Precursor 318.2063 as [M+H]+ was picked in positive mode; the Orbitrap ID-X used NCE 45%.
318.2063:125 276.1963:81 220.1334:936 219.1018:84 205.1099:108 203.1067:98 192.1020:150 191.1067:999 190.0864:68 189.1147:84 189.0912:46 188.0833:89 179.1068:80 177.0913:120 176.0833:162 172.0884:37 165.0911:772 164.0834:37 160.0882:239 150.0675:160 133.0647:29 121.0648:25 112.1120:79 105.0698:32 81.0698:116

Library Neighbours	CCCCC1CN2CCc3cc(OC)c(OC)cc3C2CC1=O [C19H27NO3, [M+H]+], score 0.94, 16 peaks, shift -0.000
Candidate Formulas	C19H27NO3 (-0.2 ppm), C9H25F2N7O3 (+1.0 ppm), C14H28ClN5O (+2.5 ppm); 9 CHNOPSFCl formulas within 5 ppm
Formula	C19H27NO3
Precursor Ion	C19H28NO3+
Class	Tetrahydroisoquinolines
Smiles	COc1cc2c(cc1OC)C1CC(=O)C(CC(C)C)CN1CC2
